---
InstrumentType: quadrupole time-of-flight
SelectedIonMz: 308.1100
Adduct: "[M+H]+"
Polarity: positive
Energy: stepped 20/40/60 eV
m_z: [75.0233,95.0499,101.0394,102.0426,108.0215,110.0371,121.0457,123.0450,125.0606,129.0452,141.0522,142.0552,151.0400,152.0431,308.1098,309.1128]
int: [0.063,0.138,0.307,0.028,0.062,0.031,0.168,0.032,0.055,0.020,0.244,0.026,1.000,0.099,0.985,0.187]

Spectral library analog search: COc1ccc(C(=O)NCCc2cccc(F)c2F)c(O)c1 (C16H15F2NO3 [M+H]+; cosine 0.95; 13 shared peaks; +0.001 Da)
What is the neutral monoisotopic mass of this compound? 307.1020
Q: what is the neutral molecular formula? C16H15F2NO3
Assign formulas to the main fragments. 151.0400 C8H7O3+, 141.0522 C8H7F2+, 75.0233 C6H3+
In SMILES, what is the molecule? COc1ccc(C(=O)NCCc2c(F)cccc2F)c(O)c1
